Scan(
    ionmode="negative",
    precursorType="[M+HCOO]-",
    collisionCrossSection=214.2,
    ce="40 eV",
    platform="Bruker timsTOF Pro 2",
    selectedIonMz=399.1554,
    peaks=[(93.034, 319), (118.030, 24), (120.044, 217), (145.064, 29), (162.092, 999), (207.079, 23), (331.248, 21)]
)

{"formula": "C20H22N2O4", "smiles": "COC(=O)c1cccc(CNC(=O)NC2CC(C)Oc3ccccc32)c1"}
